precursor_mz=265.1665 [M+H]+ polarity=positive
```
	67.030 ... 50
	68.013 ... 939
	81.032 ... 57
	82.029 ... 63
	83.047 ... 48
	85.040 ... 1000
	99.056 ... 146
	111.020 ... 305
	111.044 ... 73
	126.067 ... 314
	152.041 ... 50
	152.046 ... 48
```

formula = C13H20N4O2
fragments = 152.046 C6H6N3O2+; 126.067 C5H8N3O+; 99.056 C4H7N2O+; 82.029 C4H4NO+; 67.030 C3H3N2+
groups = methoxy; urea; pyrimidine
name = 1-(6-methoxypyrimidin-4-yl)-3-methyl-3-[1-(1-methylcyclopropyl)ethyl]urea
smiles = COc1cc(NC(=O)N(C)C(C)C2(C)CC2)ncn1
instrument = Bruker timsTOF Pro 2
collision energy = 60 eV
ccs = 160.6
